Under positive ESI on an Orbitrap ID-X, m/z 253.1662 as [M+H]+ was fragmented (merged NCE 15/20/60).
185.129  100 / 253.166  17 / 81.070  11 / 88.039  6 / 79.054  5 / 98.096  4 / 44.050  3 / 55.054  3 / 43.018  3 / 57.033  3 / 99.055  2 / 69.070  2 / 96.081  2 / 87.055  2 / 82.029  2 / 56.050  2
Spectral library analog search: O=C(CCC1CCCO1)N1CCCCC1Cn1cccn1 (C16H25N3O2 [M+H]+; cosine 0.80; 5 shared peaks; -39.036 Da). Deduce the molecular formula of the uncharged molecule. C12H20N4O2. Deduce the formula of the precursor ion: C12H21N4O2+. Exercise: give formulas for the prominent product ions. 185.129 C9H17N2O2+; 81.070 C6H9+; 79.054 C6H7+. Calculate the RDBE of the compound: 5. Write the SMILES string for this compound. O=C(NCCn1ccnc1)N1CCCC(CO)C1.
